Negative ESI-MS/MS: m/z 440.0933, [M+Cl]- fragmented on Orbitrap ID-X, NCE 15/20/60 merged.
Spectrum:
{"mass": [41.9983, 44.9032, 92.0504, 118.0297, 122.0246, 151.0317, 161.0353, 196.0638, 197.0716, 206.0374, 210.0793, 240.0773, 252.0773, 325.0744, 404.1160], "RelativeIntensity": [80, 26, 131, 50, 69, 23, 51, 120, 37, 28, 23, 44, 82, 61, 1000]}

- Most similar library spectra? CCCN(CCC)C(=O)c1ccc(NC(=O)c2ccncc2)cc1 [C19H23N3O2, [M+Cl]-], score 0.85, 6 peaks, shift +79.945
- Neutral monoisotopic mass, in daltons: 405.1244
- Candidate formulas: C15H30Cl2NO5P (+0.1 ppm), C10H21F2N7O6S (-0.8 ppm), C23H20ClN3O2 (-1.2 ppm), C11H22F3N7O2S2 (+2.6 ppm), C16H25ClFN5S2 (+3.7 ppm); 77 CHNOPSFCl formulas within 5 ppm
- Which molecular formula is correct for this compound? C23H20ClN3O2
- Best-matching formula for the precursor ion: C23H20Cl2N3O2-
- Interpreted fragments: 404.1160 C23H19ClN3O2-; 252.0773 C14H10N3O2-; 92.0504 C6H6N-
- Informative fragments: 41.9983 = cyanate
- What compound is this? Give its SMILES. Clc1ccc(C2(CNC(=O)c3ccc(NC(=O)c4ccncc4)cc3)CC2)cc1
